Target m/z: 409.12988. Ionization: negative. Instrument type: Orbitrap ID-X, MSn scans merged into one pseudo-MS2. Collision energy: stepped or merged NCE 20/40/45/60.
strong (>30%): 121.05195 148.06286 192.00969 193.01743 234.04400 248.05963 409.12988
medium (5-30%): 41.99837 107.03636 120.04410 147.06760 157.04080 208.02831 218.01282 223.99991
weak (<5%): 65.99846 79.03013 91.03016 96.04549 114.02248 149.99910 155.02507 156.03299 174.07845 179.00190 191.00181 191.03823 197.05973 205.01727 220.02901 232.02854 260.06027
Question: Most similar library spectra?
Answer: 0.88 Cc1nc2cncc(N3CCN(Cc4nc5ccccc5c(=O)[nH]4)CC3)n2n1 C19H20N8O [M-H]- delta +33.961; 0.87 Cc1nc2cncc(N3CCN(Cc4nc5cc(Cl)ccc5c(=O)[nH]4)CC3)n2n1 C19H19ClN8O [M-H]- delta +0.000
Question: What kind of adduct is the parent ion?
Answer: [M-H]-
Question: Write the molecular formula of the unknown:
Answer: C19H19ClN8O
Question: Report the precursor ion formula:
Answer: C19H18ClN8O-
Question: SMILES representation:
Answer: Cc1nc2cncc(N3CCN(Cc4nc5ccc(Cl)cc5c(=O)[nH]4)CC3)n2n1
